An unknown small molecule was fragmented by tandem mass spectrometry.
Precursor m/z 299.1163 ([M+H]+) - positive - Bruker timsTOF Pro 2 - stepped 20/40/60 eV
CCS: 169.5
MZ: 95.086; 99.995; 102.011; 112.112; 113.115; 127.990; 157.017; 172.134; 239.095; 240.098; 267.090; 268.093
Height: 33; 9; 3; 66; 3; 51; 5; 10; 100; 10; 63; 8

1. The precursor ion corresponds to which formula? C14H20ClN2O3+
2. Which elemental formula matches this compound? C14H19ClN2O3
3. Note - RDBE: 6
4. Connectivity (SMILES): COC(=O)C1(CNC(=O)c2cc(Cl)c[nH]2)CCCCC1
